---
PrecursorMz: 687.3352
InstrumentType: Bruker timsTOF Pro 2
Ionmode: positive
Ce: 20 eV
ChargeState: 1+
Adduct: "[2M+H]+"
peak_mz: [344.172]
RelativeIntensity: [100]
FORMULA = C17H21N5O3
PRECURSOR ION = C34H43N10O6+
FRAGMENTS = 344.172 C17H22N5O3+
